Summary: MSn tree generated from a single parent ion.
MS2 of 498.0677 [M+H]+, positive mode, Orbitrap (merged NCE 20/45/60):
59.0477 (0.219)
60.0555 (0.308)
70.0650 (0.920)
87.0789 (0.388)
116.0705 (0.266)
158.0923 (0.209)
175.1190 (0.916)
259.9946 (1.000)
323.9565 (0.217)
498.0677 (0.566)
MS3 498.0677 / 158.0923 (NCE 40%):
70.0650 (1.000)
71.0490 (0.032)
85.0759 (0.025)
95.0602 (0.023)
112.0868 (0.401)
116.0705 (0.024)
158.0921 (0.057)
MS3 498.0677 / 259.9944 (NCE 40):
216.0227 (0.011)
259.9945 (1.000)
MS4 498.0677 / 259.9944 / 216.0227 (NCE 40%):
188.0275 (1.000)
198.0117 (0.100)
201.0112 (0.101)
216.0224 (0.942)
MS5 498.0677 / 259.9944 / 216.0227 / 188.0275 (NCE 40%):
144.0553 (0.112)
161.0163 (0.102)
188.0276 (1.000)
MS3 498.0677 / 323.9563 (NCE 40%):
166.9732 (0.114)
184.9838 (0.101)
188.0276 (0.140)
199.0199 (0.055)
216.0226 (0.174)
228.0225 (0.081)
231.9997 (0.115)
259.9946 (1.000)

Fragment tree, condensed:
C17H20N7O5S3+, minus C11H8N4O3S3 gives C6H12N3O2+
C17H20N7O5S3+, minus C6H14N4O2 gives C11H6N3O3S3+
Question: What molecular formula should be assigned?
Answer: C17H19N7O5S3
Question: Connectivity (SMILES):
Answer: NC(N)=NCCCC(NC(=O)c1sccc1NS(=O)(=O)c1cccc2nsnc12)C(=O)O
